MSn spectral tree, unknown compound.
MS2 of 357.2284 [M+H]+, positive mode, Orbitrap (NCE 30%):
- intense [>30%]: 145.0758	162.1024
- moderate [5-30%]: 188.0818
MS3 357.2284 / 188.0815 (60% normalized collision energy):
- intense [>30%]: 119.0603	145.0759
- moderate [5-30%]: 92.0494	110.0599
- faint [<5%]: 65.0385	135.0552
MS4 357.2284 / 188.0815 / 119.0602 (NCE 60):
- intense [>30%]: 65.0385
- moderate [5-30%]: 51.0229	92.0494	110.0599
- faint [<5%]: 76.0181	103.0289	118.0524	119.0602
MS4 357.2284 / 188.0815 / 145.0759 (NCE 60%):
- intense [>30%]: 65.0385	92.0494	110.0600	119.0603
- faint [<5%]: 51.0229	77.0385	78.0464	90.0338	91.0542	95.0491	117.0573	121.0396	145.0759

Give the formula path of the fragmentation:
C20H29N4O2+, minus C10H19NO gives C10H10N3O+, minus C3H3NO gives C7H7N2+
C20H29N4O2+, minus C10H19NO gives C10H10N3O+, minus CHNO gives C9H9N2+
{"formula": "C20H28N4O2", "smiles": "Cc1ccc2nc(CNC(=O)NC3CCC4(CCOCC4)CC3)cn2c1"}
